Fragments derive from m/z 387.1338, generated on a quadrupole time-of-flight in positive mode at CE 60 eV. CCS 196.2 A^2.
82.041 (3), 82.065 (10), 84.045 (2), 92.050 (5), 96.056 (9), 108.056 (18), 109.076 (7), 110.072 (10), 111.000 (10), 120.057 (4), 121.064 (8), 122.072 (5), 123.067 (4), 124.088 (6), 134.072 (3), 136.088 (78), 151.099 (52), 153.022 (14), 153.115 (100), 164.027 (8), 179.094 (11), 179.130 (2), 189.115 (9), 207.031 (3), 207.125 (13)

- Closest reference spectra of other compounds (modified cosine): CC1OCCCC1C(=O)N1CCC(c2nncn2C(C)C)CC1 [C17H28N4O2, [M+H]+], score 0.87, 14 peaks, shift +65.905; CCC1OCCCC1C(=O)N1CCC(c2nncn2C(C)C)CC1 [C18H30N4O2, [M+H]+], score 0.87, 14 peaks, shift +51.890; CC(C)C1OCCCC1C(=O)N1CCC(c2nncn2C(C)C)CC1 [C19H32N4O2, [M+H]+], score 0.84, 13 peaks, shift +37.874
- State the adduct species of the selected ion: [M+H]+
- Predicted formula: C18H19ClN6O2
- Main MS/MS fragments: 153.115 C7H13N4+; 153.022 C7H6ClN2+; 151.099 C7H11N4+; 111.000 C6H4Cl+; 108.056 C5H6N3+
- Canonical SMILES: c1(-c2ccc(Cl)cc2)noc(CCC(=O)N2CCC(c3nnc[nH]3)CC2)n1
